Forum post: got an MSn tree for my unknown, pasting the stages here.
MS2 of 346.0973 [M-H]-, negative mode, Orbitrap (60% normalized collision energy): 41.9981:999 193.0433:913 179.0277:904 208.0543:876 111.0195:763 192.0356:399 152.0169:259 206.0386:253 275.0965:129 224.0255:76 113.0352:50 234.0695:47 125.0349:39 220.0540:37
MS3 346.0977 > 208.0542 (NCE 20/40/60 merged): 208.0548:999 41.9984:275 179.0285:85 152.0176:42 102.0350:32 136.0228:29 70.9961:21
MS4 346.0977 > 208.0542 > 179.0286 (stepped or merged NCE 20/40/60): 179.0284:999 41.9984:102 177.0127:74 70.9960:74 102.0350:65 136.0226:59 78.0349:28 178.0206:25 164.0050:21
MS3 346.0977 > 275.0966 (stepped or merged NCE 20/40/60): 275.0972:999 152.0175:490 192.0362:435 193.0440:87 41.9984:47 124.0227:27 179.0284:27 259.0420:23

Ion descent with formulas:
C15H16N5O3S- -(C6H6N2O2)-> C9H10N3OS- -(CH3N)-> C8H7N2OS-
C15H16N5O3S- -(C2HNO2)-> C13H15N4OS-
Q: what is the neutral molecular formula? C15H17N5O3S
SMILES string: Cc1sc2nc(CN3CCN4C(=O)NC(=O)C4C3)[nH]c(=O)c2c1C
